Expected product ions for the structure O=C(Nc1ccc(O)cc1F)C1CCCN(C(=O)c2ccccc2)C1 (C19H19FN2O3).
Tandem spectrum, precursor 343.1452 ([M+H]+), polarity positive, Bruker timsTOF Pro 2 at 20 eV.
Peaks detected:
105.0337:29[C7H5O+] 188.1074:13[C12H14NO+] 216.1024:100[C13H14NO2+] 221.1083:3[C12H14FN2O+] 325.1346:2[C19H18FN2O2+] 343.1456:23[C19H20FN2O3+]
